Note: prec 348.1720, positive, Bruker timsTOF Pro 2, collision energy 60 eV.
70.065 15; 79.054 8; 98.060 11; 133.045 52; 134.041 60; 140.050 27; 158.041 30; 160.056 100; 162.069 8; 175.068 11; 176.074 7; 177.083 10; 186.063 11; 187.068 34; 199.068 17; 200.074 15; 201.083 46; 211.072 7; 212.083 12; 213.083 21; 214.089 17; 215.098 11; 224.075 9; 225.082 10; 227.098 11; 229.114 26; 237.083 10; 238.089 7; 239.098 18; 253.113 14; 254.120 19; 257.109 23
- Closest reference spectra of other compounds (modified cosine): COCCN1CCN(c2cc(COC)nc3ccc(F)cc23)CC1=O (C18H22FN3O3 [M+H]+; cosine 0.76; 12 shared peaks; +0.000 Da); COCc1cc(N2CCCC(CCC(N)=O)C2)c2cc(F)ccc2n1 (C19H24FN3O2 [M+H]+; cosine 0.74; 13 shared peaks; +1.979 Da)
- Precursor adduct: [M+H]+
- Candidate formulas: C18H22FN3O3 (+0.6 ppm), C15H27Cl2N5 (+1.1 ppm), C16H24F3N3S (+1.2 ppm); 49 CHNOPSFCl formulas within 10 ppm
- Top-ranked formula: C18H22FN3O3
- What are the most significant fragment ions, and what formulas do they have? 229.114 C14H14FN2+, 201.083 C12H10FN2+, 187.068 C11H8FN2+, 160.056 C10H7FN+, 158.041 C10H5FN+
- What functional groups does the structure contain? amide; alcohol; methoxy; benzene ring; pyridine; piperidine; aryl fluoride
- 2D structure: COCc1cc(N2CCCC(O)(CC(N)=O)C2)c2cc(F)ccc2n1
- Which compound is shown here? 2-{1-[6-fluoro-2-(methoxymethyl)quinolin-4-yl]-3-hydroxypiperidin-3-yl}acetamide
